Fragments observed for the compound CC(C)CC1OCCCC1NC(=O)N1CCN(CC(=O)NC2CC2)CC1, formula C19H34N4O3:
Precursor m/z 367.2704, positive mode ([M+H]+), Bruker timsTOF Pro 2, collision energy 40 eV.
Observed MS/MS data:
70.066 5 C4H8N+
99.092 100 C5H11N2+
125.071 10 C6H9N2O+
184.145 31 C9H18N3O+
Collision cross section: 200.5
